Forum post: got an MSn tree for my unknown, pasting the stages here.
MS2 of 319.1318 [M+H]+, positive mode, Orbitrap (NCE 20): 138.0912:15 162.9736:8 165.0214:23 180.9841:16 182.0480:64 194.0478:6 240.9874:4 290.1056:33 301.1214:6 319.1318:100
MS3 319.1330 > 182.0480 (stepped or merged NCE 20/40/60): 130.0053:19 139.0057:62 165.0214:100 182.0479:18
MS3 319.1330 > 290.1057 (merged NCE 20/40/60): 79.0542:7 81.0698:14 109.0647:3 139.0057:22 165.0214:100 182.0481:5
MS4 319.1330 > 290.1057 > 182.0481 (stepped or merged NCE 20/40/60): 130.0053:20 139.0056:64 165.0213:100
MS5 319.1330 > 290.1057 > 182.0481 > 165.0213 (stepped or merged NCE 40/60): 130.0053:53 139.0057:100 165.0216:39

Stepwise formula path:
C16H20ClN4O+ -(C8H11NO)-> C8H9ClN3+
C16H20ClN4O+ -(CH3N)-> C15H17ClN3O+ -(C7H8O)-> C8H9ClN3+ -(H3N)-> C8H6ClN2+
{"formula": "C16H19ClN4O", "smiles": "O=C(NCc1cn2cc(Cl)ccc2n1)C1CC12CCNCC2"}
